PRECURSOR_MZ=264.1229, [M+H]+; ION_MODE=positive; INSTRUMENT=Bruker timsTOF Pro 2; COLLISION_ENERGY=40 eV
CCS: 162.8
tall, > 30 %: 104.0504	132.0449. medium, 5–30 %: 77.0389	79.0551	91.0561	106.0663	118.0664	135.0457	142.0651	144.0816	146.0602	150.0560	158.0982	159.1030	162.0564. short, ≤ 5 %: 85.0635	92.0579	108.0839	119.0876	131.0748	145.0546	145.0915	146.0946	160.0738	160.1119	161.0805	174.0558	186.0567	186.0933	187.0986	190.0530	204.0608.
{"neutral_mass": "263.1158", "formula": "C14H17NO4", "precursor_ion": "C14H18NO4+", "fragments": "162.0564 C9H8NO2+; 150.0560 C8H8NO2+; 135.0457 C8H7O2+; 132.0449 C8H6NO+; 106.0663 C7H8N+; 104.0504 C7H6N+; 79.0551 C6H7+; 77.0389 C6H5+", "diagnostic_ions": "77.0389 = phenyl", "rdbe": "7", "groups": "carboxylic acid; amide; methoxy; benzene ring", "smiles": "COC(C(=O)Nc1ccc(C)c(C(=O)O)c1)C1CC1", "name": "5-(2-cyclopropyl-2-methoxyacetamido)-2-methylbenzoic acid"}
